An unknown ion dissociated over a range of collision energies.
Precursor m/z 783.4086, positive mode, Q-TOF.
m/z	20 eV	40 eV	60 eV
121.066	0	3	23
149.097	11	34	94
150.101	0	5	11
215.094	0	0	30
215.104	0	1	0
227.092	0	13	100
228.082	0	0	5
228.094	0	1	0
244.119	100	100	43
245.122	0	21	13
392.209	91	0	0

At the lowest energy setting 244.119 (C12H14N5O+) is the base peak; at the highest, 227.092 (C12H11N4O+) is.
{"adduct": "[2M+H]+", "fragments": "392.209 C22H26N5O2+, 244.119 C12H14N5O+, 227.092 C12H11N4O+, 215.094 C11H11N4O+, 149.097 C10H13O+", "formula": "C22H25N5O2", "name": "1-({[2-(2-methoxyphenyl)propan-2-yl]amino}methyl)-4,7-dimethyl-4H,5H-[1,2,4]triazolo[4,3-a]quinazolin-5-one", "smiles": "COc1ccccc1C(C)(C)NCc1nnc2n(C)c(=O)c3cc(C)ccc3n12"}
